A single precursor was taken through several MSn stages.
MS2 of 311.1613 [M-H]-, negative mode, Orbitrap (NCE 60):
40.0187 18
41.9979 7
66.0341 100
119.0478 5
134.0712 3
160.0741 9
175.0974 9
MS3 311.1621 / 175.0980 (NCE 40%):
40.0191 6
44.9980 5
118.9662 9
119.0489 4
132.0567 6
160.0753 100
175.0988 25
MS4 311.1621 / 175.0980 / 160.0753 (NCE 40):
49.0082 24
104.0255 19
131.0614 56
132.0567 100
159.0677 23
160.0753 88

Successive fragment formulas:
C16H19N6O-, minus C7H8N2O gives C9H11N4-, minus CH3 gives C8H8N4-
- Formula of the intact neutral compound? C16H20N6O
- Structural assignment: n1(CCNC(=O)c2cc(-c3c(C)nn(C)c3C)n[nH]2)cccc1
